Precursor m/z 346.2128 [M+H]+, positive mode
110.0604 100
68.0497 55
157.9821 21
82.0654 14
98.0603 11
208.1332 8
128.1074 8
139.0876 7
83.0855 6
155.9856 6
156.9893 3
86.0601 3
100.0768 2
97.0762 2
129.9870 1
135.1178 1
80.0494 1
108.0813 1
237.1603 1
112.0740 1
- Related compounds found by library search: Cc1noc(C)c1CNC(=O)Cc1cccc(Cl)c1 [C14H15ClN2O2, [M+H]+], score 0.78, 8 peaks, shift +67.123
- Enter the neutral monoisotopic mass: 345.2052
- What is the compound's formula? C19H27N3O3
- Which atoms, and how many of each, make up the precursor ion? C19H28N3O3+
- Fragment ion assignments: 128.1074 C7H14NO+; 110.0604 C6H8NO+; 98.0603 C5H8NO+; 82.0654 C5H8N+; 68.0497 C4H6N+
- SMILES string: c1(C)noc(C)c1CN(Cc1c(C)noc1C)C(=O)CC1CCCC1
- Library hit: 2-cyclopentyl-N,N-bis[(3,5-dimethyl-1,2-oxazol-4-yl)methyl]acetamide
- MS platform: Bruker timsTOF Pro 2
- Collision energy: 40 eV
- CCS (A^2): 187.0
